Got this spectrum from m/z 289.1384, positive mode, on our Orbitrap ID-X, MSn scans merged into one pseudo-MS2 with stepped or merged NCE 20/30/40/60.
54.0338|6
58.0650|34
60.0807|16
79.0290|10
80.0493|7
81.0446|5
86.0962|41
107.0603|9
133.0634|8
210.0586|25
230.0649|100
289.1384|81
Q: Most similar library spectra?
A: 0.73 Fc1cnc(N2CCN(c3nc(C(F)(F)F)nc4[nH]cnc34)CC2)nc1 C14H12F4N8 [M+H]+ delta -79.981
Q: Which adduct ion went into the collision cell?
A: [M+H]+
Q: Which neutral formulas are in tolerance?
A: C11H15F3N6 (+0.3 ppm), C7H21ClN6O4 (-0.5 ppm), C13H21FN2O2S (+1.2 ppm), C12H23ClF2O3 (+2.6 ppm), C8H22ClFN6S (+4.2 ppm); 14 CHNOPSFCl formulas within 5 ppm
Q: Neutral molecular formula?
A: C11H15F3N6
Q: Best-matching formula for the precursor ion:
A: C11H16F3N6+
Q: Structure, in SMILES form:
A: C(F)(F)(F)c1nnc2ccc(NCCN(C)CC)nn12
